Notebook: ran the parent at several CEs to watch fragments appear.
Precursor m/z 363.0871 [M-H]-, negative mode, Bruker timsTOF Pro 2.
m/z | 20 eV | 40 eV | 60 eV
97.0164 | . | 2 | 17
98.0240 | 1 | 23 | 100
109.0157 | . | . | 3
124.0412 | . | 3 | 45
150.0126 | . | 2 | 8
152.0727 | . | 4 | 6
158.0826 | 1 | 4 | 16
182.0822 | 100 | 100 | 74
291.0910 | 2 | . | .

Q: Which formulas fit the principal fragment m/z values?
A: 158.0826 C7H12NO3-, 124.0412 C6H6NO2-, 98.0240 C4H4NO2-
Q: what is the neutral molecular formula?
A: C16H17ClN4O4
Q: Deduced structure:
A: O=C(O)CN(C(=O)c1cn(-c2ccccc2Cl)nn1)C1CCOCC1
